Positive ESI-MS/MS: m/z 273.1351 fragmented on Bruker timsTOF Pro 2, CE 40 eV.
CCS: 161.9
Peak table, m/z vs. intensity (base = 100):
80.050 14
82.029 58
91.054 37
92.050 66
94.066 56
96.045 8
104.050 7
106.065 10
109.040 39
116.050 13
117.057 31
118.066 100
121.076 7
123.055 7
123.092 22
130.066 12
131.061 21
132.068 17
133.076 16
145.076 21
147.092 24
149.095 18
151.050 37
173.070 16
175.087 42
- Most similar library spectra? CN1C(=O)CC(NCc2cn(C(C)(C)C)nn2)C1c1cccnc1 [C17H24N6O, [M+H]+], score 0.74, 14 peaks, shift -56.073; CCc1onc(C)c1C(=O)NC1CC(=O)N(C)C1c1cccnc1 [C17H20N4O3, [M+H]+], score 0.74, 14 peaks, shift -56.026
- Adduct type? [M+H]+
- Formula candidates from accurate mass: C14H16N4O2 (+1.8 ppm), C11H22F2O3S (+7.5 ppm), C10H22ClFN2O3 (-9.1 ppm), C8H21ClN4O4 (+9.9 ppm); 20 CHNOPSFCl formulas within 10 ppm
- Give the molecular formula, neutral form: C14H16N4O2
- Assign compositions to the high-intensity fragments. 175.087 C10H11N2O+; 118.066 C8H8N+; 94.066 C6H8N+; 92.050 C6H6N+; 82.029 C4H4NO+
- Identify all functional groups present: lactam; secondary amine; pyridine
- Identify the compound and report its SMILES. CN1C(=O)CC(NCc2ccon2)C1c1cccnc1
- Which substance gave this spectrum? (4R,5S)-1-methyl-4-{[(1,2-oxazol-3-yl)methyl]amino}-5-(pyridin-3-yl)pyrrolidin-2-one
